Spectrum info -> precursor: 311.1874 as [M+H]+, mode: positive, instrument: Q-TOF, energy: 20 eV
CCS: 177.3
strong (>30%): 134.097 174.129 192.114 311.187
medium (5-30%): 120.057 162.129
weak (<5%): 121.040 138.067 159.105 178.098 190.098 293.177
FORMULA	C18H22N4O
SMILES	CCC1CN(C)c2ccccc2CN1C(=O)c1cnc(C)cn1
